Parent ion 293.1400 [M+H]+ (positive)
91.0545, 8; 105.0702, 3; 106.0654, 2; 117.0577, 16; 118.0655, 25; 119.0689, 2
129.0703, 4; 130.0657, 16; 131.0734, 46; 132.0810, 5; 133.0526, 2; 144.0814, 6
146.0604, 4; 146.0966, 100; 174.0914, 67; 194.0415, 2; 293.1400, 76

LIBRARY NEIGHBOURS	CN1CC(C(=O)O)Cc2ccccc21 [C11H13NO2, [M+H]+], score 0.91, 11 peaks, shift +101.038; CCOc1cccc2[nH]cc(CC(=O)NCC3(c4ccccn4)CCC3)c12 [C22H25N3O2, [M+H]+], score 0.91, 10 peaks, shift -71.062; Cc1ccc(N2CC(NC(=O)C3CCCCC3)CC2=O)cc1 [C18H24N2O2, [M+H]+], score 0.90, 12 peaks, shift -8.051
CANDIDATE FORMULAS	C17H16N4O (+1.1 ppm), C13H21FO6 (+1.7 ppm), C6H19ClF2N8O (-3.8 ppm); 11 CHNOPSFCl formulas within 5 ppm
FORMULA	C17H16N4O
SMILES	CC1Cc2ccccc2N1C(=O)Cn1nnc2ccccc21
INSTRUMENT	Orbitrap ID-X
COLLISION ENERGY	merged NCE 20/30/60
